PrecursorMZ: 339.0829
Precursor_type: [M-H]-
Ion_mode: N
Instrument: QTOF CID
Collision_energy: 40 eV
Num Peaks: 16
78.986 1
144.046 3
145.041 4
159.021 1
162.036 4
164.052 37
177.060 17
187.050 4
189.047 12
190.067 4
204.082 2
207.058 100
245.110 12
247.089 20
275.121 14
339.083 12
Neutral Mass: 340.0893
Precursor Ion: C15H16FN2O4S-
Formula: C15H17FN2O4S
Smiles: CC1(NC(=O)c2cc3c(cc2F)NC(=O)CC3)CCS(=O)(=O)C1
